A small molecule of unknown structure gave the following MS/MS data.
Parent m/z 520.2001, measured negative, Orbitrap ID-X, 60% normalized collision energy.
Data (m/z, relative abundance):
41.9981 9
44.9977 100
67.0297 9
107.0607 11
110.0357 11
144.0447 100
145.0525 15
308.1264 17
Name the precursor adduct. [M+HCOO]-
Determine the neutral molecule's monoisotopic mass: 475.2020
Annotated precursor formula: C27H27FN5O5-
Main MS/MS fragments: 145.0525 C7H5N4-; 110.0357 C4H4N3O-; 67.0297 C3H3N2-; 41.9981 CNO-
Which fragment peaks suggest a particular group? 41.9981 = cyanate
Which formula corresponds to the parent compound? C26H26FN5O3
Unsaturation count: 16
What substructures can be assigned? amide; lactam; methoxy; benzene ring; indole; pyrazole; aryl fluoride
Proposed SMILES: COc1ccc2[nH]cc(CCNC(=O)c3cc4n(n3)CCCN(Cc3ccc(F)cc3)C4=O)c2c1
